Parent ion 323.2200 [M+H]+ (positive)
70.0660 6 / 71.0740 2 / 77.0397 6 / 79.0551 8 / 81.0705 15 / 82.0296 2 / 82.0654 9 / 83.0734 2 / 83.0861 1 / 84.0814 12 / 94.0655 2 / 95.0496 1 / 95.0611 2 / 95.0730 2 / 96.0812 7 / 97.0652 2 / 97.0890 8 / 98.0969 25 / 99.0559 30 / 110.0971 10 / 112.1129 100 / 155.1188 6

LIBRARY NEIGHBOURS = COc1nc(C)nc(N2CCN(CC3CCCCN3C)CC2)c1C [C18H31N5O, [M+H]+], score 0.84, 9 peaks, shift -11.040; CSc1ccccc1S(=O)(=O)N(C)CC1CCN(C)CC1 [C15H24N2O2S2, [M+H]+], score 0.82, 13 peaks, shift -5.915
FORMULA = C15H26N6O2
FRAGMENTS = 112.1129 C7H14N+; 99.0559 C4H7N2O+; 98.0969 C6H12N+; 84.0814 C5H10N+; 81.0705 C6H9+
GROUPS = amide; tertiary amine; pyrrolidine
SMILES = CC1CCC(CNC(=O)CC2(n3cnnn3)CCOCC2)N1C
INSTRUMENT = Bruker timsTOF Pro 2
COLLISION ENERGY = 60 eV
CCS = 172.2
